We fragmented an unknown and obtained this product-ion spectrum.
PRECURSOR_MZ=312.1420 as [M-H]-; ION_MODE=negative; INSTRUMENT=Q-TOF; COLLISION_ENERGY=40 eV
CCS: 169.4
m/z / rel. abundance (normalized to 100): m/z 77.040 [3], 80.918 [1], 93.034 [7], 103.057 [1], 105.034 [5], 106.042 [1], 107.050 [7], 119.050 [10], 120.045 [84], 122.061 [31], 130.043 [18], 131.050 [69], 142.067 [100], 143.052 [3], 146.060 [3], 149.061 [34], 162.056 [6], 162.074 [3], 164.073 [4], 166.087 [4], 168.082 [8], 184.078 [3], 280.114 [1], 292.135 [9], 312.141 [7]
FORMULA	C16H21F2NO3
SMILES	O=C(NC(CO)Cc1ccc(O)cc1)C1CCCC(F)(F)C1
